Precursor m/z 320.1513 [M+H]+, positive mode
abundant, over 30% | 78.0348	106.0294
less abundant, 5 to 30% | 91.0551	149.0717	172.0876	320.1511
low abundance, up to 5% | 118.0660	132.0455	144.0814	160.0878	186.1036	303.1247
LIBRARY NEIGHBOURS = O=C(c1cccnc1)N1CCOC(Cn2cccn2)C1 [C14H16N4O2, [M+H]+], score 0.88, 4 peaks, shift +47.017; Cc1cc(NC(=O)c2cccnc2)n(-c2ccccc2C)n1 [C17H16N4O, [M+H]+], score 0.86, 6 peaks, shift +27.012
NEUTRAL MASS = 319.1433
FORMULA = C18H17N5O
FRAGMENTS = 172.0876 C10H10N3+; 106.0294 C6H4NO+; 78.0348 C5H4N+
DIAGNOSTIC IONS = 91.0551 = benzyl/tropylium
SMILES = O=C(c1cccnc1)N1CCn2c(Cc3ccccc3)nnc2C1
INSTRUMENT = Bruker timsTOF Pro 2
COLLISION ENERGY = 40 eV
